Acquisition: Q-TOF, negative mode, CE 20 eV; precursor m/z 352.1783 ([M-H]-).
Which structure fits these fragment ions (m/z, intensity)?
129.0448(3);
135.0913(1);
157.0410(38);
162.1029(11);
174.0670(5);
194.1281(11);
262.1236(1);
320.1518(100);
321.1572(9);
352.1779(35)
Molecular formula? C19H23N5O2. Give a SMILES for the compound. c1ccc2c(CC(=O)N3CC(OC)CC3c3nc(C)c(C)[nH]3)c[nH]c2n1.
